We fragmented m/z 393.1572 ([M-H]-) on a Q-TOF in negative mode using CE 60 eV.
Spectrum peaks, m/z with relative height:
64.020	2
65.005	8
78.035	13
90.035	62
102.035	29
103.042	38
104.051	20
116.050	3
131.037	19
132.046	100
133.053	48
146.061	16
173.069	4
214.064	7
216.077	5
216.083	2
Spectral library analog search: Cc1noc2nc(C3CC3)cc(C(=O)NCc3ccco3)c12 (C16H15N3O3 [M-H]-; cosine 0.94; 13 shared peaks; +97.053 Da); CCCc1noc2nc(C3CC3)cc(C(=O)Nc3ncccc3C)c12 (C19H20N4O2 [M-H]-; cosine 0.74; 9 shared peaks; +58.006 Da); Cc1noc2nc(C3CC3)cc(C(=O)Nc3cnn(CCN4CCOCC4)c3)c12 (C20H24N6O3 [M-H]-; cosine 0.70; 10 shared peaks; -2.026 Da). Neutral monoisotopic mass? 394.1641. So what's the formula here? C21H22N4O4. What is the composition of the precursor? C21H21N4O4-. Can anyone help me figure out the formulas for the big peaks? 146.061 C9H8NO-; 132.046 C8H6NO-; 104.051 C7H6N-; 102.035 C7H4N-; 90.035 C6H4N-. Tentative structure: Cc1noc2nc(C3CC3)cc(C(=O)NC3CCN(C(=O)c4ccco4)CC3)c12.
